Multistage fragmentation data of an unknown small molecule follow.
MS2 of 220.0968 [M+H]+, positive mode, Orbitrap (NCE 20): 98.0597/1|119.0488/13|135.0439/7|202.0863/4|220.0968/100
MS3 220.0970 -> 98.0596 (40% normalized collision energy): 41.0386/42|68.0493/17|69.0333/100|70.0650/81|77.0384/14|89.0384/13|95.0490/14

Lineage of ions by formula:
C12H14NO3+ -(C7H6O2)-> C5H8NO+
1. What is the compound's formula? C12H13NO3
2. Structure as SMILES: O=C(O)c1cccc(CN2CCCC2=O)c1
